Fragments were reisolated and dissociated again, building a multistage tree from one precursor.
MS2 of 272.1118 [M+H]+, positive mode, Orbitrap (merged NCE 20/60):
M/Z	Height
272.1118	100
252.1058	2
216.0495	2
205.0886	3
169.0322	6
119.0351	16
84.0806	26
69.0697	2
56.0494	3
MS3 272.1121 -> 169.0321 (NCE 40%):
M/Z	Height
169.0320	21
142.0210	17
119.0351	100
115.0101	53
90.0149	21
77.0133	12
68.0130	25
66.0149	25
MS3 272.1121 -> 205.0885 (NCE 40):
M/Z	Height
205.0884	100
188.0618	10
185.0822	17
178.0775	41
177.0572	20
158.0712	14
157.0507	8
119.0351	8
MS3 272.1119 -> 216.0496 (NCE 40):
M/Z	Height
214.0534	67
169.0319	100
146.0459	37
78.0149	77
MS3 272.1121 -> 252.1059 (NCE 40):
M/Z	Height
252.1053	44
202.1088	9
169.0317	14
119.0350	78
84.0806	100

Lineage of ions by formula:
C11H13F3N5+ -(C5H10FN)-> C6H3F2N4+
C11H13F3N5+ -(C4H8)-> C7H5F3N5+
C11H13F3N5+ -(FH)-> C11H12F2N5+
{"formula": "C11H12F3N5", "smiles": "n1c[nH]c2c(N3CCCCC3)nc(C(F)(F)F)nc12"}
